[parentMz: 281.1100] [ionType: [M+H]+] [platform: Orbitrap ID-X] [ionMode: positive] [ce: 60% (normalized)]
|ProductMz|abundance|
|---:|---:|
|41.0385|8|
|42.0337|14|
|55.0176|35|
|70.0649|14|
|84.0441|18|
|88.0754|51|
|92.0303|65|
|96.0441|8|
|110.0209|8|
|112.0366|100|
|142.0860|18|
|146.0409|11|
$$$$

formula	C11H15F3N2O3
smiles	O=C1CC(C(=O)N2CC(CO)C2)CN1CC(F)(F)F
